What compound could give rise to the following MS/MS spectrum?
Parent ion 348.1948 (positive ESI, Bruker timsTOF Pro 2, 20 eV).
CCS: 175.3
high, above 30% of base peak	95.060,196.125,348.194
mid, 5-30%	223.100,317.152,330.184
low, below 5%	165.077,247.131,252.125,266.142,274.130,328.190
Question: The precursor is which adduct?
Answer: [M+H]+
Question: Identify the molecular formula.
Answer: C16H22FN7O
Question: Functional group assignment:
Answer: amide; tertiary amine; aniline nitrogen; pyrrolidine; pyrazole
Question: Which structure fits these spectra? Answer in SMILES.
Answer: CN(CC1CC(F)CN1Cc1ccnn1C)C(=O)c1nccnc1N
